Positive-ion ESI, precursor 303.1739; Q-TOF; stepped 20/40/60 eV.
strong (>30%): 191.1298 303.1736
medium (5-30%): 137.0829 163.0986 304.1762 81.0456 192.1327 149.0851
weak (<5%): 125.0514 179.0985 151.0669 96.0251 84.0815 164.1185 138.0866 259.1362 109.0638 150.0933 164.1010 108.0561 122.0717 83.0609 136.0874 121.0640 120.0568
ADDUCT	[M+H]+
FORMULA	C15H19FN6
SMILES	CNc1cc(N2CCCC2CNc2ccc(F)cn2)ncn1
